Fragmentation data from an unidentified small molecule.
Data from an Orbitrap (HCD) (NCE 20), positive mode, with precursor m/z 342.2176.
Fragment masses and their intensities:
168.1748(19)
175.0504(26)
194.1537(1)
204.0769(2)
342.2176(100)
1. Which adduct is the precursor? [M+H]+
2. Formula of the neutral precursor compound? C20H27N3O2
3. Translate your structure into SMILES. O=C1NCc2c(NC(=O)N3CCCC4(CCCCC4)CC3)cccc21
